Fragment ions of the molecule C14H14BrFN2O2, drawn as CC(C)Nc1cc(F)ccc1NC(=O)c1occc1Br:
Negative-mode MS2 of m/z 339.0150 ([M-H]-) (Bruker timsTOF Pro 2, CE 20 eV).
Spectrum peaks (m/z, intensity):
# +++ 30-100%
144.929, 193.078, 339.015
# ++ 5-30%
151.031
# + 0-5%
78.918
Collision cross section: 166.8
